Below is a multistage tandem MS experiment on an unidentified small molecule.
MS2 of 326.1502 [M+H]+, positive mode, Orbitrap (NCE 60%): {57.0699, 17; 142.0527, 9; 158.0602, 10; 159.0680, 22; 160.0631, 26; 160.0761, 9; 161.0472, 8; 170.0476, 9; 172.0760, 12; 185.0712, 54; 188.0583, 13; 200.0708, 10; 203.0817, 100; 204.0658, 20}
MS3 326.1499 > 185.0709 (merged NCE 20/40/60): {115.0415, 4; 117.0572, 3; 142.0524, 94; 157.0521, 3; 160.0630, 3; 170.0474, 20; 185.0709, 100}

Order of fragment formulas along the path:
C18H20N3O3+ -(C7H11NO2)-> C11H9N2O+
1. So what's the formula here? C18H19N3O3
2. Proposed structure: CC(C)(C)c1cc(NC(=O)c2ccnc3ccc(OC)cc23)on1
